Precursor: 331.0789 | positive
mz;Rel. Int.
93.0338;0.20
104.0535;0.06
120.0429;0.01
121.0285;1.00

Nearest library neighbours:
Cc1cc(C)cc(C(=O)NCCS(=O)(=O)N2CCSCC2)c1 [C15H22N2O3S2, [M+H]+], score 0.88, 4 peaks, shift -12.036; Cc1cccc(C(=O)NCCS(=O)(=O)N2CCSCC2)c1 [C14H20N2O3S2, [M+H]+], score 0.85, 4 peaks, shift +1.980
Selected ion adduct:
[M+H]+
Monoisotopic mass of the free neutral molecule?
330.0708
Neutral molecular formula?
C13H18N2O4S2
What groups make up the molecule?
amide; phenol; sulfonamide; thioether; benzene ring
What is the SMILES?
O=C(NCCS(=O)(=O)N1CCSCC1)c1ccccc1O
Which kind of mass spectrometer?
Bruker timsTOF Pro 2
Which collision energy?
60 eV
CCS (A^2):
175.3
